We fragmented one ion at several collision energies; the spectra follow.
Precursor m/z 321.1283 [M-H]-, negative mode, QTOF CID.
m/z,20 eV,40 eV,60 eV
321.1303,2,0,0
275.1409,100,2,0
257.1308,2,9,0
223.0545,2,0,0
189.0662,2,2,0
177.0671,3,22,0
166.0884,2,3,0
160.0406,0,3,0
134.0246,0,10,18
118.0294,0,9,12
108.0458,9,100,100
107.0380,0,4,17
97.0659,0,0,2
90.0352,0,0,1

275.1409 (C15H19N2O3-) rules the low-energy spectrum, and 108.0458 (C6H6NO-) rules the high-energy one.
1. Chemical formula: C16H22N2O3S
2. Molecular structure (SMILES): CC(C)(C)CC(=O)N1CSCC1C(=O)Nc1ccccc1O
